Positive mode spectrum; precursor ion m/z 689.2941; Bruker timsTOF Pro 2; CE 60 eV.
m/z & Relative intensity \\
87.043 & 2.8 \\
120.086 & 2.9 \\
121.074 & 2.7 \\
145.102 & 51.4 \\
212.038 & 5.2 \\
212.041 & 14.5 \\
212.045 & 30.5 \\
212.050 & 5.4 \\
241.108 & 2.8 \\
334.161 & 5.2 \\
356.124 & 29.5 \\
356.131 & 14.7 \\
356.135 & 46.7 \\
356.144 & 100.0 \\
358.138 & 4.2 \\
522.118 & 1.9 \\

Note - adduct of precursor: [2M+Na]+. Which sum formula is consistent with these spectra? C17H23N3O2S. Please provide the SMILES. Cc1c(S(=O)(=O)NC2CC(C)(C)c3ccccc32)c(C)nn1C.
